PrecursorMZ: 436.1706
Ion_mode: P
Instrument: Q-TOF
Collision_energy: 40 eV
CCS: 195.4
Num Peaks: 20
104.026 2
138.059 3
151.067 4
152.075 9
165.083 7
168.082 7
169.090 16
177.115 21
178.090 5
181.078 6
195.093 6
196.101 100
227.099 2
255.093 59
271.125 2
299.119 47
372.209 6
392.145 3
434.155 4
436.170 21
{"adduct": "[M+H]+", "neutral_mass": "435.1628", "precursor_ion": "C21H27FN3O4S+", "fragments": "195.093 C10H12FN2O+, 181.078 C9H10FN2O+, 177.115 C11H15NO+, 168.082 C9H11FNO+, 165.083 C9H10FN2+", "formula": "C21H26FN3O4S", "rdbe": "10", "groups": "amide; aniline nitrogen; sulfonamide; benzene ring; morpholine; aryl fluoride", "smiles": "CCN(CC)C(=O)c1ccc(S(=O)(=O)Nc2cc(F)cc(N3CCOCC3)c2)cc1"}
